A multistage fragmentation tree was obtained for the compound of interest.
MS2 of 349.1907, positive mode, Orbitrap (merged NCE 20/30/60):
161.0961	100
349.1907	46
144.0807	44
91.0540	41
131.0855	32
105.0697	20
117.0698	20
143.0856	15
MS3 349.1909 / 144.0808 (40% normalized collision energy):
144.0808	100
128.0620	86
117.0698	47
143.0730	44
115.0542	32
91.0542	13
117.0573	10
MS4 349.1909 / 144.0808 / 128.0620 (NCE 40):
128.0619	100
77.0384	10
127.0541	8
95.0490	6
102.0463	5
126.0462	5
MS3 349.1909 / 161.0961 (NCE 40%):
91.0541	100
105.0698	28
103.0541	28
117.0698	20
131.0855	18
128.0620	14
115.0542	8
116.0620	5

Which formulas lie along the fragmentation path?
C22H25N2O2+, minus C12H15NO2 gives C10H10N+, minus H2N gives C10H8+
C22H25N2O2+, minus C11H12N2O gives C11H13O+
adduct	[M+H]+
formula	C22H24N2O2
class	Organoheterocyclic compounds > Indoles and derivatives > Indoles
smiles	c1cccc2c(CCNC(=O)C3(c4ccccc4)CCOCC3)c[nH]c12
